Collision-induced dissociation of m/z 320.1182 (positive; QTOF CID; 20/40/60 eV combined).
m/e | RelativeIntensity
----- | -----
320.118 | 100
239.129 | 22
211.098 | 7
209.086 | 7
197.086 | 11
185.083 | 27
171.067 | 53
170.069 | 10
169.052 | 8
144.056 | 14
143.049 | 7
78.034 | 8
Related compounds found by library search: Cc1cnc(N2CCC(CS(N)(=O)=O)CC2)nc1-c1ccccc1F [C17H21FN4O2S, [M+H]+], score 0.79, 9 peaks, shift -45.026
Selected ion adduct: [M+H]+
Possible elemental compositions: C11H18FN5O3S (-1.6 ppm), C14H17N5O2S (+2.0 ppm), C12H24Cl2FNO3 (-2.5 ppm), C9H18ClN9S (+4.6 ppm), C11H23F2NO3S2 (+6.8 ppm); 53 CHNOPSFCl formulas within 10 ppm
So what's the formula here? C14H17N5O2S
Major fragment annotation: 239.129 C14H15N4+, 185.083 C10H9N4+, 171.067 C9H7N4+
Write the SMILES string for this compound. N#Cc1c(N2CCC(CS(N)(=O)=O)CC2)nc2ccccn12
